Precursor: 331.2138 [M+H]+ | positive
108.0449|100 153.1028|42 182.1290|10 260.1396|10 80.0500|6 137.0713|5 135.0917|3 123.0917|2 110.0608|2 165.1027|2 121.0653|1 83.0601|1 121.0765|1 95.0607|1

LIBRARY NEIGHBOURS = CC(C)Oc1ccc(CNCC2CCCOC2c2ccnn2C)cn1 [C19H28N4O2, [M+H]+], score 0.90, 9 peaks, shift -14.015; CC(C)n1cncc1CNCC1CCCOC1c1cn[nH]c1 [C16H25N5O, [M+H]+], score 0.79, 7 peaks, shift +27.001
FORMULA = C18H26N4O2
FRAGMENTS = 182.1290 C9H16N3O+; 153.1028 C8H13N2O+; 137.0713 C7H9N2O+; 135.0917 C8H11N2+; 108.0449 C6H6NO+; 80.0500 C5H6N+
RDBE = 8
SMILES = CC(C)Oc1ccc(CNCC2CCOC2c2ccnn2C)cn1
INSTRUMENT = Bruker timsTOF Pro 2
COLLISION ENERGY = 40 eV
CCS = 176.3
